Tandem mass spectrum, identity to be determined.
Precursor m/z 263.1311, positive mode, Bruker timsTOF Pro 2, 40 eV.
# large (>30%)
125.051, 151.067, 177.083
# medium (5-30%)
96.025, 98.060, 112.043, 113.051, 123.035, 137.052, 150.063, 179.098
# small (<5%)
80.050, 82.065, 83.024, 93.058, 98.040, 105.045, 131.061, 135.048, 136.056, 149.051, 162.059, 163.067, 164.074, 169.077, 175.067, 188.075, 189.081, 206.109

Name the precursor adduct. [M+H]+
Which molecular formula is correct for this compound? C13H15FN4O
What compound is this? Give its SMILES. Cc1noc(C2CCN(c3ncccc3F)CC2)n1
